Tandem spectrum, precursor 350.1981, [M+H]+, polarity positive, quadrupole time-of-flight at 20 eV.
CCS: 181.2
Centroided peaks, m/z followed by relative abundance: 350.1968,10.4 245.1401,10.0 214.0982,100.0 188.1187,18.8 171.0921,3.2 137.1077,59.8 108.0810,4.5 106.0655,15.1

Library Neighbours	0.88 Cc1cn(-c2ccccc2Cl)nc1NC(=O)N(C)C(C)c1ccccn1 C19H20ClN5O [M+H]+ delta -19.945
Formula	C20H23N5O
Groups	urea, benzene ring, pyridine, pyrazole
Smiles	CC(c1cccnc1)N(C)C(=O)NCCc1ccn(-c2ccccc2)n1
